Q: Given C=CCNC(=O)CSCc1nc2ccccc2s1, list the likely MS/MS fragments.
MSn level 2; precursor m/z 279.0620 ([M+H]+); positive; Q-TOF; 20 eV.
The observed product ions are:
100.076 (7)
130.033 (7)
148.022 (21)
150.038 (13)
179.994 (100)
181.990 (11)
194.010 (35)
196.006 (4)
222.005 (77)
224.001 (9)
261.052 (3)
279.063 (43)
